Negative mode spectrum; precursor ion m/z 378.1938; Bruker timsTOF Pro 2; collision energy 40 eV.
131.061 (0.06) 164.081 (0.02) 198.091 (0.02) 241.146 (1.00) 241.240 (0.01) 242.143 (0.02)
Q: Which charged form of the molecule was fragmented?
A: [M-H]-
Q: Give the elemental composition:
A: C21H25N5O2
Q: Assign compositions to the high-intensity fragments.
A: 241.146 C14H17N4-
Q: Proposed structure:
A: C1CCCCc2nnc(-c3ccc(C)c(NCc4c[nH]c(C(=O)OC)c4)c3)n21
